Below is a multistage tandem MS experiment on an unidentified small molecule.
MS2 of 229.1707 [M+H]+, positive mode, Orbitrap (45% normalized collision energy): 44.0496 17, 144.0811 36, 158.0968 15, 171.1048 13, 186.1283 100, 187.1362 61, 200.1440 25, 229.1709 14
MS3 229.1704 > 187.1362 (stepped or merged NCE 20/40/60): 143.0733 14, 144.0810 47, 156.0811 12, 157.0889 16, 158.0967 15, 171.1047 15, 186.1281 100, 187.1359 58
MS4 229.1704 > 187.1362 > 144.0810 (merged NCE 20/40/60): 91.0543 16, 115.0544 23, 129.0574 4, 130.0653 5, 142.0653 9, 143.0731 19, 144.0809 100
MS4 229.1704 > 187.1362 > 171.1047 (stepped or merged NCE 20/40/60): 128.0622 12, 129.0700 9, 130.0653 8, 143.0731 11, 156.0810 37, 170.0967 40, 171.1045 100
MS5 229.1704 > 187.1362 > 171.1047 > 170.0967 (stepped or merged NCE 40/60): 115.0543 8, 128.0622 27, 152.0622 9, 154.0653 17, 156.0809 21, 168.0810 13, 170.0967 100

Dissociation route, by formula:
C15H21N2+ -(C2H4N)-> C13H17N+ -(C3H7)-> C10H10N+
C15H21N2+ -(C2H4N)-> C13H17N+ -(CH4)-> C12H13N+ -(H)-> C12H12N+
Formula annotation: C15H20N2
Which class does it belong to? Benzodiazepines / 1,4-benzodiazepines
Name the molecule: Vabicaserin
Structure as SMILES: c1cc2c3c(c1)C1CCCC1CN3CCNC2
